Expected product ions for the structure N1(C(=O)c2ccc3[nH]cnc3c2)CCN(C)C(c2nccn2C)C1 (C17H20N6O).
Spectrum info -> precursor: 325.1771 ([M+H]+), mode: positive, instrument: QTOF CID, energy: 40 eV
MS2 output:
<mz_values>243.1241 145.0400 117.0451 83.0604</mz_values>
<intensity_values>0.08 1.00 0.05 0.13</intensity_values>
<ion>"C13H15N4O+" "C8H5N2O+" "C7H5N2+" "C4H7N2+"</ion>
Ion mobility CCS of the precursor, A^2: 177.1
